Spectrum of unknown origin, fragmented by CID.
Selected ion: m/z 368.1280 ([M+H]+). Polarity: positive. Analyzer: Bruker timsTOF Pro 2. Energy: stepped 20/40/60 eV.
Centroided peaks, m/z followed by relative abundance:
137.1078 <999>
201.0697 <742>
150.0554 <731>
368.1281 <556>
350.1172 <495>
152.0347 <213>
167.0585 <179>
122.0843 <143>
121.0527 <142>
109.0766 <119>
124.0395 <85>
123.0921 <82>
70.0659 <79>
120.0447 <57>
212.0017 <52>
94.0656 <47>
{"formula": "C16H21N3O5S", "smiles": "CCc1nn(C)c(CC)c1S(=O)(=O)Nc1cc(C(=O)O)ccc1OC"}
